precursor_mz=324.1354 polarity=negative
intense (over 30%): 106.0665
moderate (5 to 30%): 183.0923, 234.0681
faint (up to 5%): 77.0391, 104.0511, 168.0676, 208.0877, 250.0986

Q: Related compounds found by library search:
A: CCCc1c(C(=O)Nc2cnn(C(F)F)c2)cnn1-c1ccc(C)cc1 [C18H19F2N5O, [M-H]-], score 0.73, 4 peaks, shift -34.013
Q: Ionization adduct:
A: [M-H]-
Q: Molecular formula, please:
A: C18H19N3O3
Q: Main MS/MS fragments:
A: 234.0681 C14H8N3O-; 183.0923 C12H11N2-; 106.0665 C7H8N-
Q: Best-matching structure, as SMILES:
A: CN(c1ccccc1)c1ccc(C(=O)N2CCCC2C(=O)O)cn1
Q: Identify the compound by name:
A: 1-{6-[methyl(phenyl)amino]pyridine-3-carbonyl}pyrrolidine-2-carboxylic acid
Q: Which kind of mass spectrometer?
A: Bruker timsTOF Pro 2
Q: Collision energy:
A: 60 eV
Q: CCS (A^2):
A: 252.1
